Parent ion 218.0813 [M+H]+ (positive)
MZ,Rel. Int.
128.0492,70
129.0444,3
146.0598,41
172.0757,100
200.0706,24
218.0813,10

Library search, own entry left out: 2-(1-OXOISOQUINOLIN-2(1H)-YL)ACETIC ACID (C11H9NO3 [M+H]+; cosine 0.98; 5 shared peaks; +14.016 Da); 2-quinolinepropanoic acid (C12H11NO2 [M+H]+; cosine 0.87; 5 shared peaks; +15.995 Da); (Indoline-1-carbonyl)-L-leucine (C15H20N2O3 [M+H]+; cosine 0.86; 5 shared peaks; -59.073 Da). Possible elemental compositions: C12H11NO3 (+0.6 ppm), C10H13F2NS (+1.6 ppm), C7H14F3NOS (-3.7 ppm), C7H12ClN5O (+4.5 ppm), C9H12FNO4 (-4.7 ppm). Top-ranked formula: C12H11NO3. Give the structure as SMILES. CC(C(=O)O)n1ccc2ccccc2c1=O. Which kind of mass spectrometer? Orbitrap ID-X. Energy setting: merged NCE 20/30/60.
